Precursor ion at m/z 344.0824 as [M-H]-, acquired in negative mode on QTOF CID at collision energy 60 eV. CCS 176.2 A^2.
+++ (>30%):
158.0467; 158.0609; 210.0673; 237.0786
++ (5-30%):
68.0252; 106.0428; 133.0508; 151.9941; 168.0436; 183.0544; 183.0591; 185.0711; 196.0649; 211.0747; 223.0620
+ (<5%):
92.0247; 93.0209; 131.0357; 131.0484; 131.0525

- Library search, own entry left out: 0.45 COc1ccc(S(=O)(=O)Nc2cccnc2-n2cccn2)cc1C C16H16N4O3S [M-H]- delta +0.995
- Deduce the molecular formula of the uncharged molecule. C15H15N5O3S
- Assigned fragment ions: 158.0467 C7H4N5-, 68.0252 C2H2N3-
- SMILES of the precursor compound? COc1ccc(S(=O)(=O)Nc2cccnc2-n2cncn2)c(C)c1
